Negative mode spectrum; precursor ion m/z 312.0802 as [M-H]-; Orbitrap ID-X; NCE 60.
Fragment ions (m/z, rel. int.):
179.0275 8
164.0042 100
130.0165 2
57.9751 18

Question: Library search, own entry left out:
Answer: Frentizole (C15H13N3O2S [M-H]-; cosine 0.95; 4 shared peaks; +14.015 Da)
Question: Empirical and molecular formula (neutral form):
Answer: C16H15N3O2S
Question: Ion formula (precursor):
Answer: C16H14N3O2S-
Question: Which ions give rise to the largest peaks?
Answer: 179.0275 C8H7N2OS-; 164.0042 C7H4N2OS-
Question: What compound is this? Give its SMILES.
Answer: COc1ccc2nc(NC(=O)Nc3cccc(C)c3)sc2c1
Question: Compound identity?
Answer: 1-(6-methoxy-1,3-benzothiazol-2-yl)-3-(3-methylphenyl)urea
